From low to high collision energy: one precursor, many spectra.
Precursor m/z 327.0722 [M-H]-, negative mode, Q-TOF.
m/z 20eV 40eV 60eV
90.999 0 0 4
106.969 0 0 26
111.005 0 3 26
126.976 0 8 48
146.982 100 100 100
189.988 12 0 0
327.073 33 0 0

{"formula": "C15H15ClF2N2O2", "name": "4-chloro-N-[2-(3,5-dimethyl-1,2-oxazol-4-yl)propan-2-yl]-2,3-difluorobenzamide", "smiles": "c1cc(Cl)c(F)c(F)c1C(=O)NC(C)(C)c1c(C)noc1C"}
